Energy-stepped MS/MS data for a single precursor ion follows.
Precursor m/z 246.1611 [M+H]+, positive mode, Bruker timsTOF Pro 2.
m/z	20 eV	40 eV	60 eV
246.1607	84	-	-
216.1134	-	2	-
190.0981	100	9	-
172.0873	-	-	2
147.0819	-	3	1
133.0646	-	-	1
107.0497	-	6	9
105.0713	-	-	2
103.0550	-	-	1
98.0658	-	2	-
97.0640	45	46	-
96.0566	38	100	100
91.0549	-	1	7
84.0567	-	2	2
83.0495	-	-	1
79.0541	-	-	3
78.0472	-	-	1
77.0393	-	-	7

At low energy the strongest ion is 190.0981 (C10H12N3O+), but at high energy 96.0566 (C4H6N3+) outgrows it.
{"formula": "C14H19N3O", "name": "5-[(2-tert-butylphenoxy)methyl]-1-methyl-1H-1,2,4-triazole", "smiles": "n1cnc(COc2ccccc2C(C)(C)C)n1C"}
